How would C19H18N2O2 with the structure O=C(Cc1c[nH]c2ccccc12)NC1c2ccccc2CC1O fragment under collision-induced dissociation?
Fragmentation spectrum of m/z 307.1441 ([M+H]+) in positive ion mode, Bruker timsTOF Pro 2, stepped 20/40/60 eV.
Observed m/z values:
+++ (above 30% of base peak): 130.066 [C9H8N+] 133.065 [C9H9O+]. ++ (5-30%): 103.055 [C8H7+] 105.070 [C8H9+] 158.061 [C10H8NO+] 175.087 [C10H11N2O+] 244.112. + (below 5%): 77.039 [C6H5+] 79.055 [C6H7+] 115.054 [C9H7+] 262.122 [C18H16NO+] 289.133 [C19H17N2O+].
